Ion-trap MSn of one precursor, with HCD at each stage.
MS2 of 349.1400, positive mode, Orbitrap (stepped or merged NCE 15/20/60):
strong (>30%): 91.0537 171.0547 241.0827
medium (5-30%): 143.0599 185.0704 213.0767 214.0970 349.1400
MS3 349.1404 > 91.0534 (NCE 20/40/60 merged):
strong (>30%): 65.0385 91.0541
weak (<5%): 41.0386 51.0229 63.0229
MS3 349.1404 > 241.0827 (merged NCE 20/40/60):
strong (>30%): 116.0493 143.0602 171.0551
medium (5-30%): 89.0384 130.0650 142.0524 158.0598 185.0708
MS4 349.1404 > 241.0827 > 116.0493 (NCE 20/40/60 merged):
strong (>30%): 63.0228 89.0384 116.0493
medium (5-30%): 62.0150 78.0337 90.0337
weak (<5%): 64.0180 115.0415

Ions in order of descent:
C18H17N6O2+ -(C11H10N6O2)-> C7H7+
C18H17N6O2+ -(C7H8O)-> C11H9N6O+
Q: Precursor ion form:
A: [M+H]+
Q: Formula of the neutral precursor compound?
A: C18H16N6O2
Q: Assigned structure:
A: CC1=C(C(=O)OCc2ccccc2)C(c2ccccn2)n2nnnc2N1
